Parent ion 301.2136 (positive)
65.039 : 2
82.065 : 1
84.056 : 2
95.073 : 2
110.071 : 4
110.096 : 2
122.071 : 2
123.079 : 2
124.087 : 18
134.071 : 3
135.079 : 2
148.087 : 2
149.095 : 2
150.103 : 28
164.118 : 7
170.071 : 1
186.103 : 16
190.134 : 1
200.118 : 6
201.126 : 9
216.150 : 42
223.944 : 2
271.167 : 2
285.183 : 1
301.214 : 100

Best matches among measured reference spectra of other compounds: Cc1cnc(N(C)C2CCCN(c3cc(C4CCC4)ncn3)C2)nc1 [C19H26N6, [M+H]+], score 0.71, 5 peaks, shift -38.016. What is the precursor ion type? [M+H]+. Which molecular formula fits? C16H24N6. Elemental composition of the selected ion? C16H25N6+. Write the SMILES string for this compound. Cn1cnnc1C1CCN(c2nccc(C(C)(C)C)n2)CC1. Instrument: Orbitrap ID-X, MSn scans merged into one pseudo-MS2. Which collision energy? NCE 20/40/60 merged.
